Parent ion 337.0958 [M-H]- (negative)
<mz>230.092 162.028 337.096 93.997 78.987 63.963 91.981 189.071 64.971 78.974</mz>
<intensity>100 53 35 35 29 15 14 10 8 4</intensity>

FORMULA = C12H17F3N4O2S
SMILES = CS(=O)(=O)NCC1CCCN(c2nccc(C(F)(F)F)n2)C1
INSTRUMENT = Bruker timsTOF Pro 2
COLLISION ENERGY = 40 eV
CCS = 180.3
